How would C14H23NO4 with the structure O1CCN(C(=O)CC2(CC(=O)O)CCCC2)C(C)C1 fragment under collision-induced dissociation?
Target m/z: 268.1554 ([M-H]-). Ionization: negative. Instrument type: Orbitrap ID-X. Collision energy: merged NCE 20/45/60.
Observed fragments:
m/z:41.0028 | rel_int:6 | label:C2HO-
m/z:59.0133 | rel_int:25 | label:C2H3O2-
m/z:123.0809 | rel_int:24 | label:C8H11O-
m/z:141.0915 | rel_int:15 | label:C8H13O2-
m/z:167.0706 | rel_int:6 | label:C9H11O3-
m/z:268.1547 | rel_int:100 | label:C14H22NO4-
